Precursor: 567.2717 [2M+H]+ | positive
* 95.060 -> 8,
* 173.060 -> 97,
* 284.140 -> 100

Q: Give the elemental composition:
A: C16H17N3O2
Q: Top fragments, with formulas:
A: 284.140 C16H18N3O2+; 173.060 C11H9O2+; 95.060 C5H7N2+
Q: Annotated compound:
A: 5-ethyl-N-[2-(1H-pyrazol-4-yl)ethyl]-1-benzofuran-3-carboxamide
Q: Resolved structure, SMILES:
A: CCc1ccc2occ(C(=O)NCCc3cn[nH]c3)c2c1
Q: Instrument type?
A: Bruker timsTOF Pro 2
Q: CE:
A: stepped 20/40/60 eV
Q: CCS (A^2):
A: 223.5
